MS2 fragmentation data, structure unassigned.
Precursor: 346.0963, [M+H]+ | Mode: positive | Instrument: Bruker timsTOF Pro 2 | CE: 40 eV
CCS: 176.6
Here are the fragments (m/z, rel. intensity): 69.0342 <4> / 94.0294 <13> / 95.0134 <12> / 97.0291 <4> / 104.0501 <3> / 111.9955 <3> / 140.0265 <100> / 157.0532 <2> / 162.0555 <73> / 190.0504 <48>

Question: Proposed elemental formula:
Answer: C17H16ClN3O3
Question: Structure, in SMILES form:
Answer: c1(Cl)ccc(C(C)NC(=O)Cc2nc(-c3ccco3)oc2C)nc1
